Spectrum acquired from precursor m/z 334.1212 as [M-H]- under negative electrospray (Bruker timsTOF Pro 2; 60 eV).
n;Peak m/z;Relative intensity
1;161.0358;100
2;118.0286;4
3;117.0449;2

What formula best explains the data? C16H18FN3O4. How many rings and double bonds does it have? 9. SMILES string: C(Cn1c(=O)[nH]c(=O)c2ccccc21)C(=O)N1CC(F)CC1CO.
